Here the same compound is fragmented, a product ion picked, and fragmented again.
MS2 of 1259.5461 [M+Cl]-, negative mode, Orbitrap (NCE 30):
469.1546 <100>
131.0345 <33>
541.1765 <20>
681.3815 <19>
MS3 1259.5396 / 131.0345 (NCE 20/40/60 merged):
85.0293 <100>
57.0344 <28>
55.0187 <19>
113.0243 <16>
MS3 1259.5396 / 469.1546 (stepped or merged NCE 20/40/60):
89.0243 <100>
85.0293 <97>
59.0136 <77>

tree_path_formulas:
C57H92ClO28-, minus C52H85ClO24 gives C5H7O4-
C57H92ClO28-, minus C39H63ClO14 gives C18H29O14-
1. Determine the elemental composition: C57H92O28
2. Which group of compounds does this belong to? Lipids and lipid-like molecules > Prenol lipids > Terpene glycosides
3. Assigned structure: CC1OC(OC2C(OC(=O)C34CCC(C)(C)CC3C3=CCC5C6(C)CC(O)C(OC7OC(CO)C(O)C(O)C7O)C(CO)(CO)C6CCC5(C)C3(C)CC4O)OCC(O)C2O)C(O)C(O)C1OC1OCC(O)C(OC2OCC(O)(CO)C2O)C1O
4. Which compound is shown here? Platycodin D
